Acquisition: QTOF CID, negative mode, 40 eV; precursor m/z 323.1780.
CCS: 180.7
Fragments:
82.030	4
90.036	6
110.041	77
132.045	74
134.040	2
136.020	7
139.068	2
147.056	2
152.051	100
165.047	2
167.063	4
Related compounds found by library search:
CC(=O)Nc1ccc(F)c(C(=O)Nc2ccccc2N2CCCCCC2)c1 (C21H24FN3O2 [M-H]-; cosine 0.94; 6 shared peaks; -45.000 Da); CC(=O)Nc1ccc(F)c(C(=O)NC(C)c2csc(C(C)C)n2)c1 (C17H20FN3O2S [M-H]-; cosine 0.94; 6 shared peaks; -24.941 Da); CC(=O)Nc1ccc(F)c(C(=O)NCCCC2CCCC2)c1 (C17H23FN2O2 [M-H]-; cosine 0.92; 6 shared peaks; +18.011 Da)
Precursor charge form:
[M-H]-
Neutral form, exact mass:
324.1849
Possible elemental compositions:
C19H29ClO2 (-1.0 ppm), C17H25FN2O3 (+1.1 ppm), C14H30Cl2N4 (+1.6 ppm), C16H30ClFO3 (-4.5 ppm), C15H24F4N2O (+8.6 ppm); 26 CHNOPSFCl formulas within 10 ppm
Formula:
C17H25FN2O3
In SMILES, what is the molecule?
CC(C)CCC(C)(O)CNC(=O)c1cc(NC(C)=O)ccc1F
